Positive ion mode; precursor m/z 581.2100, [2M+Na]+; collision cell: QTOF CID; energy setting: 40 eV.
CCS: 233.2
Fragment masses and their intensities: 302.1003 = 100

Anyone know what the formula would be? C14H17NO5.
